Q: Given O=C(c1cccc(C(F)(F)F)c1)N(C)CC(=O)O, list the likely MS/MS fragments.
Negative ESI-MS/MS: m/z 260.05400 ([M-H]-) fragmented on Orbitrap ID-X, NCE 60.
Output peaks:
mass_to_charge = [141.02143,145.02641,156.04487,176.05101]
rel = [46,11,100,3]
